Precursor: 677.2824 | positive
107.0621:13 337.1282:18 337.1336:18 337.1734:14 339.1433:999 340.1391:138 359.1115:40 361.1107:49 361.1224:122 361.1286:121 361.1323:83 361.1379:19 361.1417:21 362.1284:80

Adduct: [2M+H]+
Formula: C18H18N4O3
Groups: amide, benzene ring, pyridine
Smiles: CC(NC(=O)CCc1ccc2c(c1)OCO2)c1nnc2ccccn12
Name: 3-(1,3-dioxaindan-5-yl)-N-(1-{[1,2,4]triazolo[4,3-a]pyridin-3-yl}ethyl)propanamide
Instrument: Bruker timsTOF Pro 2
Collision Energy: 20 eV
Ccs: 253.9
